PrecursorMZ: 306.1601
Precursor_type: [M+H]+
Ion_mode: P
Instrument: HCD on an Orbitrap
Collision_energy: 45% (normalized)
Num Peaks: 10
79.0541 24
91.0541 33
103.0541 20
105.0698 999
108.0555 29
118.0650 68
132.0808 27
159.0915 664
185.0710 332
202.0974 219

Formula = C19H19N3O
Smiles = c1ccccc1-n1nc(C)cc1C(=O)NC(C)c1ccccc1
